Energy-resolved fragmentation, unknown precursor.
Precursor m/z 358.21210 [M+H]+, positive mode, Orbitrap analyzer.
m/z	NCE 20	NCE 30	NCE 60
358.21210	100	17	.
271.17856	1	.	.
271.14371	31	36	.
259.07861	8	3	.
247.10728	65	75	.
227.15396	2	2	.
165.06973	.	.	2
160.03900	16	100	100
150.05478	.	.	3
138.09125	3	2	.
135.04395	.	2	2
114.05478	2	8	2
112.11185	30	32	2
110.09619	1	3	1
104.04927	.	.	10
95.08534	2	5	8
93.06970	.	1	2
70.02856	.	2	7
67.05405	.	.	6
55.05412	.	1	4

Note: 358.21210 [C20H28N3O3+] is the top peak at low CE, replaced by 160.03900 [C9H6NO2+] once the energy is high.
{"fragments": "271.14371 C16H19N2O2+, 247.10728 C13H15N2O3+, 160.03900 C9H6NO2+, 112.11185 C7H14N+", "formula": "C20H27N3O3", "smiles": "Cc1cc(C(=O)N2CCOCC2)ccc1NC(=O)N1CCC(C2CC2)C1"}
